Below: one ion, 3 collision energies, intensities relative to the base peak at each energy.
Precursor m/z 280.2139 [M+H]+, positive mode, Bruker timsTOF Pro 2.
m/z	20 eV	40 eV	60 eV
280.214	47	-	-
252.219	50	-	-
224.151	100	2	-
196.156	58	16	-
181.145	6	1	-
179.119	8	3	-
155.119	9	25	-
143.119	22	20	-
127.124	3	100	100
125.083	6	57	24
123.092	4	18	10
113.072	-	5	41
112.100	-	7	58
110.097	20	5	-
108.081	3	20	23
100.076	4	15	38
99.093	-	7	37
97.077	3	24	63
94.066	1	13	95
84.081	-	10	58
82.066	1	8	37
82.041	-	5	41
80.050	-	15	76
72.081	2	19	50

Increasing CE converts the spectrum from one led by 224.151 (C10H18N5O+) to one led by 127.124 (C7H15N2+).
- Assigned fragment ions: 252.219 C13H26N5+, 224.151 C10H18N5O+, 196.156 C9H18N5+, 155.119 C8H15N2O+, 143.119 C7H15N2O+, 127.124 C7H15N2+, 125.083 C5H9N4+, 123.092 C7H11N2+
- So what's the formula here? C14H25N5O
- SMILES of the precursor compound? CCN1CCN(Cc2cn(C(C)(C)C)nn2)C(C)C1=O
